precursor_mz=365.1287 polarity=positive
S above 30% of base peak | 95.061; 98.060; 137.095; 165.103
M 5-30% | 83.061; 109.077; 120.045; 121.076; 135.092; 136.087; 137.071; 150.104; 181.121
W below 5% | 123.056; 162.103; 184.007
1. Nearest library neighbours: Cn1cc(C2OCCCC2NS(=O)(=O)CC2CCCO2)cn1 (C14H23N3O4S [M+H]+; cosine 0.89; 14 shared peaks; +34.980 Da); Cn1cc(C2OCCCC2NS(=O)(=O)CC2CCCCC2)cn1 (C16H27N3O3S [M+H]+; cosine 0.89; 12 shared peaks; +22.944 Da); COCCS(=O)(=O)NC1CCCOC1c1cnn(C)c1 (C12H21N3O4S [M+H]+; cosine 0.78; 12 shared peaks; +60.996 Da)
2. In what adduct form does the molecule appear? [M+H]+
3. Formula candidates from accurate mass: C13H27ClFO6P (-1.0 ppm), C14H14F2N8O2 (+1.8 ppm), C16H20N4O4S (+2.5 ppm), C14H22F2N4OS2 (+3.1 ppm), C10H25ClN4O6S (+8.5 ppm); 113 CHNOPSFCl formulas within 10 ppm
4. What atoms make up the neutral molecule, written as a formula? C16H20N4O4S
5. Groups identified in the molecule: amide, sulfonamide, benzene ring, pyrazole
6. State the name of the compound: 3-{[(2R,3S)-2-(1-methyl-1H-pyrazol-4-yl)oxan-3-yl]sulfamoyl}benzamide
7. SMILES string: Cn1cc(C2OCCCC2NS(=O)(=O)c2cccc(C(N)=O)c2)cn1
8. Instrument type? Bruker timsTOF Pro 2
9. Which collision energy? 40 eV
10. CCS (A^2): 175.8
